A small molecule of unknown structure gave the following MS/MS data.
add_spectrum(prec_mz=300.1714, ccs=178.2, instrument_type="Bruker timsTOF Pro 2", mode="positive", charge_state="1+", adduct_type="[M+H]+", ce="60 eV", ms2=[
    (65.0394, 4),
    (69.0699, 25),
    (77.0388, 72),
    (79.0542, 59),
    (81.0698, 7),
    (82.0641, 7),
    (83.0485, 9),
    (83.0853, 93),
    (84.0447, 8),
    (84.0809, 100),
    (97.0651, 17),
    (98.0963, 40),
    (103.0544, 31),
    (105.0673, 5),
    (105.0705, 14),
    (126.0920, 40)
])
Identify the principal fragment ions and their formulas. 126.0920 C7H12NO+, 103.0544 C8H7+, 98.0963 C6H12N+, 84.0809 C5H10N+, 83.0853 C6H11+, 79.0542 C6H7+, 77.0388 C6H5+, 69.0699 C5H9+. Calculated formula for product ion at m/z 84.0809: C5H10N+. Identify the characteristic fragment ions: 84.0809 = tetrahydropyridinium (piperidine type), 77.0388 = phenyl. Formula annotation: C17H21N3O2. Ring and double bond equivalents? 9. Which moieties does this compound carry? amide; benzene ring; piperidine. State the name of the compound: 1-[3-(4-ethylphenyl)-1,2,4-oxadiazole-5-carbonyl]-4-methylpiperidine. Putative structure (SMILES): CCc1ccc(-c2noc(C(=O)N3CCC(C)CC3)n2)cc1.
